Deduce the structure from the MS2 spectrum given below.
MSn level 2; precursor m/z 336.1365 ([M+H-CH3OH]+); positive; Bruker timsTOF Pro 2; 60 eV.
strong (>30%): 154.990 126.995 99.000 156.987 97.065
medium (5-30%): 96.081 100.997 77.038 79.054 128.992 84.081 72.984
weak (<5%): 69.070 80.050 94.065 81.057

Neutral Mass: 367.1550
Precursor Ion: C18H23ClNO3+
Fragments: 154.990 C7H4ClO2+; 126.995 C6H4ClO+; 99.000 C5H4Cl+
Diagnostic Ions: 77.038 = phenyl
Formula: C19H26ClNO4
Rdbe: 7
Groups: amide; methoxy; benzene ring; aryl chloride
Name: 5-chloro-2-(cyclopentyloxy)-N-[(4-methoxyoxan-4-yl)methyl]benzamide
Smiles: COC1(CNC(=O)c2cc(Cl)ccc2OC2CCCC2)CCOCC1
